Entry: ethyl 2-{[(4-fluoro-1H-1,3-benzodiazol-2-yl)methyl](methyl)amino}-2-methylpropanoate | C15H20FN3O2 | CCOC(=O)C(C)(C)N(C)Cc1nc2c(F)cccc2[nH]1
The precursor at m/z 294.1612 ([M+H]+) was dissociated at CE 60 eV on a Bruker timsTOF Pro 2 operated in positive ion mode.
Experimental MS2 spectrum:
big peaks (>30%): m/z 72.081	102.034	122.040	137.051	149.051
mid-size peaks (5-30%): m/z 75.024	84.082	86.097	87.045	87.081	90.034	95.029	100.113	117.045	129.045	130.123
small peaks (<5%): m/z 70.067	102.091	130.041
Ion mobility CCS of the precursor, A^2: 169.4
